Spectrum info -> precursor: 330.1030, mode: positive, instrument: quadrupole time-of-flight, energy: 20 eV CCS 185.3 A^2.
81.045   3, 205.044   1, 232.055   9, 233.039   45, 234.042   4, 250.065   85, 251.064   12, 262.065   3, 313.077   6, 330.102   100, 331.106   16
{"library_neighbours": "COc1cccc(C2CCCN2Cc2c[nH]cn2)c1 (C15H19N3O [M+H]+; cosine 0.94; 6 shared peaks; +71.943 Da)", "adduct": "[M+H]+", "candidate_formulas": "C9H21Cl2N7S (+0.3 ppm), C15H15N5O2S (+3.3 ppm), C9H17F2N5O4S (-3.7 ppm), C20H15N3S (-8.9 ppm); 64 CHNOPSFCl formulas within 10 ppm", "formula": "C15H15N5O2S", "fragments": "250.065 C11H12N3O2S+; 233.039 C11H9N2O2S+; 232.055 C11H10N3OS+", "rdbe": "11", "smiles": "COc1ccc(Nc2nc(C(=O)NCc3ncc[nH]3)cs2)cc1", "name": "N-[(1H-imidazol-2-yl)methyl]-2-[(4-methoxyphenyl)amino]-1,3-thiazole-4-carboxamide"}
